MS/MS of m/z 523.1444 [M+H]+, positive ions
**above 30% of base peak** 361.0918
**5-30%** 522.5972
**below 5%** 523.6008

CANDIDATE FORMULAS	C18H30ClF6O6P (-0.3 ppm), C24H26O13 (-0.4 ppm), C21H38Cl2FO3PS2 (+1.9 ppm); 291 CHNOPSFCl formulas within 5 ppm
FORMULA	C24H26O13
FRAGMENTS	361.0918 C18H17O8+
SMILES	COc1cc(OC)c(-c2coc3cc(OC4OC(CO)C(O)C(O)C4O)c(OC)c(O)c3c2=O)cc1O
INSTRUMENT	Orbitrap ID-X
COLLISION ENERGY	20% (normalized)
